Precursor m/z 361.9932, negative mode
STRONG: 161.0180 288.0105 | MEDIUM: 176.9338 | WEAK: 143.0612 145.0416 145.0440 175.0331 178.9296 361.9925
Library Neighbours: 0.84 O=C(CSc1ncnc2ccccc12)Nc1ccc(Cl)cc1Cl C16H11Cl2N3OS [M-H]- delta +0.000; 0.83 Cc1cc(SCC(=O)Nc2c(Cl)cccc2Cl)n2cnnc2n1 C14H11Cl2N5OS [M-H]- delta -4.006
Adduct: [M-H]-
Neutral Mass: 363.0000
Formula: C16H11Cl2N3OS
Fragments: 175.0331 C9H7N2S-, 161.0180 C8H5N2S-
Smiles: O=C(CSc1ncnc2ccccc12)Nc1c(Cl)cccc1Cl
Name: N-(2,6-dichlorophenyl)-2-(quinazolin-4-ylsulfanyl)acetamide
Instrument: Bruker timsTOF Pro 2
Collision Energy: 20/40/60 eV combined
Ccs: 183.9
